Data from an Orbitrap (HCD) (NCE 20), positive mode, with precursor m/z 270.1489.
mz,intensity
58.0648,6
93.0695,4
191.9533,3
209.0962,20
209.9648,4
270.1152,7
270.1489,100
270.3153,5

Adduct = [M+H-H2O]+
Neutral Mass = 287.1521
Precursor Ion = C17H20NO2+
Fragments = 209.0962 C15H13O+, 93.0695 C7H9+, 58.0648 C3H8N+
Formula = C17H21NO3
Rdbe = 8
Class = Alkaloids and derivatives > Amaryllidaceae alkaloids > Galanthamine-type amaryllidaceae alkaloids
Np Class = Alkaloids; Tyrosine alkaloids; Amarylidaceae alkaloids
Groups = alcohol; methoxy; tertiary amine; benzene ring
Smiles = COc1ccc2c3c1OC1CC(O)C=CC31CCN(C)C2
Name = galanthamine
